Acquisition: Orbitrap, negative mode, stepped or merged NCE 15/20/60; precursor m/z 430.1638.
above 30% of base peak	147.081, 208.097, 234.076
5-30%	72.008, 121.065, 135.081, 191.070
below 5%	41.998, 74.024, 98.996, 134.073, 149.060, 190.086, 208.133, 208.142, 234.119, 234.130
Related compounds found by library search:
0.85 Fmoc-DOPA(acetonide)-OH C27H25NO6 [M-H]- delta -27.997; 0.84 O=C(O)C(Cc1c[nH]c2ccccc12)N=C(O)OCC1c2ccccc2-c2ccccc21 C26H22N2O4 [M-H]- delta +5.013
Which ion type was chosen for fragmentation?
[M-H]-
Formula:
C26H25NO5
Fragment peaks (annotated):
234.076 C12H12NO4-; 208.097 C11H14NO3-; 147.081 C10H11O-; 121.065 C8H9O-; 72.008 C2H2NO2-
Key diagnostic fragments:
74.024 = glycinate; 41.998 = cyanate
Compound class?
Carboxylic acids and derivatives
Functional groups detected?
carboxylic acid; phenol; carbamate; benzene ring
Common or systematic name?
Fmoc-D-2,6-Dimethyltyrosine
Which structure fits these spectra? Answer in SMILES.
Cc1cc(O)cc(C)c1CC(NC(=O)OCC1c2ccccc2-c2ccccc21)C(=O)O
